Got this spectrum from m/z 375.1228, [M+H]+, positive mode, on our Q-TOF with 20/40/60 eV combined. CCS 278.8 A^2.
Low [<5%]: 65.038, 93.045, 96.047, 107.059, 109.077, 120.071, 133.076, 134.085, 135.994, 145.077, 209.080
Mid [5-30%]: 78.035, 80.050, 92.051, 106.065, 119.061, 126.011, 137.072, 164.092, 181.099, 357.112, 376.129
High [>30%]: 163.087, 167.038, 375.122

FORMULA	C18H19ClN4O3
SMILES	c1cnc(C(=O)Nc2ccc(NC(C)=O)c(Cl)c2)cc1N1CCOCC1
